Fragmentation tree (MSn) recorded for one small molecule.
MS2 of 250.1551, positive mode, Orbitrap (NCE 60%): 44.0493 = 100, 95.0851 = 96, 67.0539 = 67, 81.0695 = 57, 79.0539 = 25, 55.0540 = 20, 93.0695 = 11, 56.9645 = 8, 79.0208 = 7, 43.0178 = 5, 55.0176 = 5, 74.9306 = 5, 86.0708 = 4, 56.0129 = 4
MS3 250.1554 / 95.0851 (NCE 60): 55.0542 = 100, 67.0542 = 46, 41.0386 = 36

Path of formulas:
C13H20N3O2+, minus C6H9N3O2 gives C7H11+
Question: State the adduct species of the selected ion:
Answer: [M+H-H2O]+
Question: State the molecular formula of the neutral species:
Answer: C13H21N3O3
Question: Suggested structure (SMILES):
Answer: Cc1nc(CN(C)C(=O)CC2CCCCC2O)no1
